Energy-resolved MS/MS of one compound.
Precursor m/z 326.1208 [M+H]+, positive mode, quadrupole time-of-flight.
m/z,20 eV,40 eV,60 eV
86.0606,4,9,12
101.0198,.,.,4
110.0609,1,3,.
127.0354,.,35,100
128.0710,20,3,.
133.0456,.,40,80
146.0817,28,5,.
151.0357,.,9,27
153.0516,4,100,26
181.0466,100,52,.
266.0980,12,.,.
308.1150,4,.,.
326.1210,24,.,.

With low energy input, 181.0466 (C10H7F2O+) is the prominent product ion; with high energy input, 127.0354 (C7H5F2+) is.
1. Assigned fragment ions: 266.0980 C14H14F2NO2+, 181.0466 C10H7F2O+, 153.0516 C9H7F2+, 151.0357 C9H5F2+, 146.0817 C6H12NO3+, 128.0710 C6H10NO2+, 127.0354 C7H5F2+, 86.0606 C4H8NO+
2. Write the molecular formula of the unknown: C16H17F2NO4
3. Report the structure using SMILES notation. O=C(O)CC1CN(C(=O)C2CC2c2cc(F)ccc2F)CCO1
